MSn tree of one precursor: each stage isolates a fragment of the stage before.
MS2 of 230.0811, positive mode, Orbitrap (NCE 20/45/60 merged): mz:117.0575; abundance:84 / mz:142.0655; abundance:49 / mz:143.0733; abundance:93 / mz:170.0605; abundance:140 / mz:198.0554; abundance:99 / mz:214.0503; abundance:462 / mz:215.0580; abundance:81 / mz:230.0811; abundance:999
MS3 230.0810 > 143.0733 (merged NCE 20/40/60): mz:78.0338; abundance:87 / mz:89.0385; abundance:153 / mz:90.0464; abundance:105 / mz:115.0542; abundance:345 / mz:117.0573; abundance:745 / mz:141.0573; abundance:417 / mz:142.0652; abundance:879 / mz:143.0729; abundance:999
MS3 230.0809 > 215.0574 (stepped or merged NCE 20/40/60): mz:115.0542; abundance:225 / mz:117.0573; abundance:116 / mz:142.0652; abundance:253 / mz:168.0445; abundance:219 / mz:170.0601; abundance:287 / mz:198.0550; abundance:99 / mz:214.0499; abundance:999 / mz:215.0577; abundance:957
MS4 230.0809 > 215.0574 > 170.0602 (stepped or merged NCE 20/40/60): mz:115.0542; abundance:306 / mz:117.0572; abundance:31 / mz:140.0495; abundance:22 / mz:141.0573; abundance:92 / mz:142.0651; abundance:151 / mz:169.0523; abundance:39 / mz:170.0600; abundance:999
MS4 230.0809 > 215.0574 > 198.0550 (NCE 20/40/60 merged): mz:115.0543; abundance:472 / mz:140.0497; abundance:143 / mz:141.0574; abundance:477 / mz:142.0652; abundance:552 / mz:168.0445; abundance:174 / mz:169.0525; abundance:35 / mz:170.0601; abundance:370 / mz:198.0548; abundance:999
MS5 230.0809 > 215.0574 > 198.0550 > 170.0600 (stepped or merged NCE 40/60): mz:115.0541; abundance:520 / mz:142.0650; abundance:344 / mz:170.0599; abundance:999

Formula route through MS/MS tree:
C13H12NO3+ -(C3H3O3)-> C10H9N+
C13H12NO3+ -(CH3)-> C12H9NO3+ -(CHO2)-> C11H8NO+
C13H12NO3+ -(CH3)-> C12H9NO3+ -(HO)-> C12H8NO2+ -(CO)-> C11H8NO+
Q: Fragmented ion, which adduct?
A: [M+H]+
Q: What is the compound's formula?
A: C13H11NO3
Q: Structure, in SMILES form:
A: c1cc(OC)c(-c2ccccn2)cc1C(=O)O
Q: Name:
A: 4-methoxy-3-(pyridin-2-yl)benzoic acid
